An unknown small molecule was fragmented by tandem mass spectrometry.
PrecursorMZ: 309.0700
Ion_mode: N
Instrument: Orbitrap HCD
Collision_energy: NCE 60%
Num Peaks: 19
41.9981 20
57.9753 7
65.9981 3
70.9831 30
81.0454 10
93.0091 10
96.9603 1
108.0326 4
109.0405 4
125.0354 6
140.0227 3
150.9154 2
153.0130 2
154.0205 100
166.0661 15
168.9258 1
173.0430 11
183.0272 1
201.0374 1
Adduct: [M-H]-
Formula: C17H14N2O2S
Class: Benzenoids / Naphthalenes
Smiles: Cc1cc(=O)nc(SCC(=O)c2cccc3ccccc23)[nH]1
